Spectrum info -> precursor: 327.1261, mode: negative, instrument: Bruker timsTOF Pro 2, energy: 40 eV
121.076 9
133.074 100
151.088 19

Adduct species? [M-H]-. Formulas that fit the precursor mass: C9H18F6N4O2 (-0.1 ppm), C17H17FN4O2 (-0.5 ppm), C20H16N4O (+2.9 ppm), C17H22F2O2S (+7.7 ppm); 49 CHNOPSFCl formulas within 10 ppm. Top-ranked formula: C17H17FN4O2. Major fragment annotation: 151.088 C8H11N2O-, 121.076 C7H9N2-. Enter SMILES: C1(c2ncc[nH]2)OCCCC1C(=O)NCc1ccc(C#N)c(F)c1.
